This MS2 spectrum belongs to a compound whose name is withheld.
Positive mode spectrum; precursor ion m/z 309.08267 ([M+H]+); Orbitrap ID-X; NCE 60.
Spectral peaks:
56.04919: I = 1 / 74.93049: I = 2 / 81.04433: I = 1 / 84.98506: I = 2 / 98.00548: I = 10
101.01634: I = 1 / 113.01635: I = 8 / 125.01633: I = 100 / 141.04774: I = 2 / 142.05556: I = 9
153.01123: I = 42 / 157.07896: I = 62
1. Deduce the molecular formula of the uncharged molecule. C13H16N4OS2
2. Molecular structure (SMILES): CC(C)(C)c1csc(NC(=O)CSc2ncccn2)n1
3. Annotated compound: N-(4-tert-butyl-1,3-thiazol-2-yl)-2-(2-pyrimidinylsulfanyl)acetamide
